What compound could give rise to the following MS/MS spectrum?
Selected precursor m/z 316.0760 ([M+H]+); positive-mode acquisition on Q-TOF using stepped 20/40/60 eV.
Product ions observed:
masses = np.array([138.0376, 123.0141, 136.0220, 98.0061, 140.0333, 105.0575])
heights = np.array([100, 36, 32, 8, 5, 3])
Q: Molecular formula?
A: C15H13N3O3S
Q: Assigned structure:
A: O=C(NC(c1nccs1)C1CC1)c1cc(-c2ccco2)on1
